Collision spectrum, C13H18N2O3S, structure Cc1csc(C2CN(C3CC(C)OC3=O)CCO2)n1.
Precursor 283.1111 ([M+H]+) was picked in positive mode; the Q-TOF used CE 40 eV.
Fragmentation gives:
**strong (>30%)** 170.0816 [C8H12NO3+]
**medium (5-30%)** 153.0483 [C7H9N2S+], 142.0868 [C7H12NO2+], 126.0376 [C6H8NS+], 100.0396 [C4H6NO2+], 98.0604 [C5H8NO+], 96.0811 [C6H10N+], 70.0651 [C4H8N+], 69.0699 [C5H9+]
**weak (<5%)** 128.0340 [C5H6NO3+], 124.0216 [C6H6NS+], 72.0443 [C3H6NO+]
CCS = 156.7
